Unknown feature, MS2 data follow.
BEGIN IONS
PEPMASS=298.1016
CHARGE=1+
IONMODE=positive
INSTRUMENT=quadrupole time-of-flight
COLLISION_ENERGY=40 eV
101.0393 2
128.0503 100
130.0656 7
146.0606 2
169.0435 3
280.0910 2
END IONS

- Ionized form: [M+H]+
- Suggest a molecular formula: C16H15N3OS
- Canonical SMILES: CCc1nc(NC(=O)c2ccc3ccccc3n2)sc1C
